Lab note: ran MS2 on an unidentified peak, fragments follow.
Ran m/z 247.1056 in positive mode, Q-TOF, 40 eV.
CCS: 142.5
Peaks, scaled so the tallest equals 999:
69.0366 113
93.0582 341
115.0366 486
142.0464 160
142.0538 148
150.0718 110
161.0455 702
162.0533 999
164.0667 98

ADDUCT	[M+H-NH3]+
FORMULA	C11H16F3N3O
GROUPS	amide, primary amine, secondary amine, piperidine, pyrrolidine, trifluoromethyl
SMILES	NC1(C(=O)NCC23CNCC2(C(F)(F)F)C3)CC1
